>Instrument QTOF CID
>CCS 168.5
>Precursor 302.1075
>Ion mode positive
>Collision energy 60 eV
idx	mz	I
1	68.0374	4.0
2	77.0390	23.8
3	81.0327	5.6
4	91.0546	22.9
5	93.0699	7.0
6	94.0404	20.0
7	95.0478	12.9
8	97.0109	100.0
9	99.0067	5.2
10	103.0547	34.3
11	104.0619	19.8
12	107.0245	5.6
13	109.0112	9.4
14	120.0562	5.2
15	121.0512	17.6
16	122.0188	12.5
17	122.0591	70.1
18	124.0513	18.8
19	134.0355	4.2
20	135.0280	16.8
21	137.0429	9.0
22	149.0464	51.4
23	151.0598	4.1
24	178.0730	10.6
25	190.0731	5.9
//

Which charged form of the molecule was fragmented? [M+H]+
Which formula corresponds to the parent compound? C14H15N5OS
Which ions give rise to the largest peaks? 178.0730 C7H8N5O+; 149.0464 C6H5N4O+; 137.0429 C8H9S+; 135.0280 C8H7S+; 122.0188 C7H6S+; 121.0512 C5H5N4+; 109.0112 C6H5S+; 97.0109 C5H5S+
Propose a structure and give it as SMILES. c1ccc(C2CCCN2c2nc3c(cnn3C)c(=O)[nH]2)s1
